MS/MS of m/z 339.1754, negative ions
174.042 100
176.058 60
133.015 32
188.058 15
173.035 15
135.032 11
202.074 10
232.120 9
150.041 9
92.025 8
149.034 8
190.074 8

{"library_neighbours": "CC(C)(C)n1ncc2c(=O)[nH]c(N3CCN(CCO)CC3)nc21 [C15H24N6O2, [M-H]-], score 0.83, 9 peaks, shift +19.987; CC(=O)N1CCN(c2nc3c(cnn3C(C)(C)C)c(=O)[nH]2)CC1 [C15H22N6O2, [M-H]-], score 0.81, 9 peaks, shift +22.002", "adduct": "[M-H]-", "neutral_mass": "340.1823", "formula": "C15H22F2N6O", "precursor_ion": "C15H21F2N6O-", "fragments": "188.058 C8H6N5O-; 176.058 C7H6N5O-; 174.042 C7H4N5O-; 173.035 C7H3N5O-; 133.015 C5HN4O-", "rdbe": "7", "smiles": "CC(C)(C)n1ncc2c(=O)[nH]c(N3CCN(CC(F)F)CC3)nc21", "name": "1-tert-butyl-6-[4-(2,2-difluoroethyl)piperazin-1-yl]-1H,4H,5H-pyrazolo[3,4-d]pyrimidin-4-one", "instrument": "Bruker timsTOF Pro 2", "collision_energy": "60 eV", "ccs": "185.7"}
